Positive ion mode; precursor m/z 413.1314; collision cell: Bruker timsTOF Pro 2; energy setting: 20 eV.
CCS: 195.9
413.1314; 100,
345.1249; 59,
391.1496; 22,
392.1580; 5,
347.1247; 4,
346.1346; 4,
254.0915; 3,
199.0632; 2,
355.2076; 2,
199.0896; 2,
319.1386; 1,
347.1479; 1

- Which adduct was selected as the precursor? [M+Na]+
- Formula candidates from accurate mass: C17H24F2N2O4S (-0.8 ppm), C19H22N2O7 (-1.3 ppm), C11H28FN6O2PS2 (-3.8 ppm); 136 CHNOPSFCl formulas within 10 ppm
- Formula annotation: C17H24F2N2O4S
- Identify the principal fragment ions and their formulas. 347.1247 C15H21F2N2O3S+, 346.1346 C15H23FN2O4S+, 345.1249 C16H22N2NaO3S+
- Putative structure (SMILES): CCN(CC)S(=O)(=O)c1ccc(C)c(C(=O)N2CCC(OC(F)F)C2)c1
- What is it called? 3-[(3S)-3-(difluoromethoxy)pyrrolidine-1-carbonyl]-N,N-diethyl-4-methylbenzene-1-sulfonamide
